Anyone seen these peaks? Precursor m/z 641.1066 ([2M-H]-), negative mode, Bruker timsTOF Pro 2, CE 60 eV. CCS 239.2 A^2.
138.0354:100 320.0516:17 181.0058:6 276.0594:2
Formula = C16H13ClFNO3
Groups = carboxylic acid, amide, benzene ring, aryl fluoride, aryl chloride
Smiles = O=C(O)CC(NC(=O)c1ccc(F)cc1)c1cccc(Cl)c1
